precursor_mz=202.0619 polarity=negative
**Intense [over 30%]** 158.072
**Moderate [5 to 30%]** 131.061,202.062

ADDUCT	[M-H]-
FORMULA	C10H9N3O2
PRECURSOR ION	C10H8N3O2-
SMILES	Cn1cc(-c2cncc(C(=O)O)c2)cn1
NAME	5-(1-methyl-1H-pyrazol-4-yl)pyridine-3-carboxylic acid
INSTRUMENT	Orbitrap ID-X
COLLISION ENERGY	NCE 20
